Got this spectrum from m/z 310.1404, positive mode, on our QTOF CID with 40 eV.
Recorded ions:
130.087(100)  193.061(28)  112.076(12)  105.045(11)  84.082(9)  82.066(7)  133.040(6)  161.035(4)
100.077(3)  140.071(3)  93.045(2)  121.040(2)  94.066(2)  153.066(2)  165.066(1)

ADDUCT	[M+H]+
NEUTRAL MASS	309.1325
PRECURSOR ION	C14H20N3O5+
DIAGNOSTIC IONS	84.082 = tetrahydropyridinium (piperidine type)
FORMULA	C14H19N3O5
RDBE	7
GROUPS	ester; amide; alcohol; methoxy; tertiary amine; pyridine; piperidine
SMILES	COC(=O)c1cccc(NC(=O)CN2CC(O)CC(O)C2)n1
